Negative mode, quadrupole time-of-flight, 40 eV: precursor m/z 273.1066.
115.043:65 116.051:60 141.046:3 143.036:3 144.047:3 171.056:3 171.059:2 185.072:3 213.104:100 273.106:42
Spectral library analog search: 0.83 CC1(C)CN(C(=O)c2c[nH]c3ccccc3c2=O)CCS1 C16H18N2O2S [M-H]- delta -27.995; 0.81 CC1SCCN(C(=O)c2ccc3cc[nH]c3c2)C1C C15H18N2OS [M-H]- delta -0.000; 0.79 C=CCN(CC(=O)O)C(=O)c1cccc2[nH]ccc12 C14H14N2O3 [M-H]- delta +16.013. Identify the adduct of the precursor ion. [M-H]-. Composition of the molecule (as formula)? C15H18N2OS. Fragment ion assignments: 213.104 C13H13N2O-, 143.036 C9H5NO-, 116.051 C8H6N-, 115.043 C8H5N-. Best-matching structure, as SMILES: CC1(C)CN(C(=O)c2ccc3[nH]ccc3c2)CCS1. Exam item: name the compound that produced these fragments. 5-(2,2-dimethylthiomorpholine-4-carbonyl)-1H-indole.
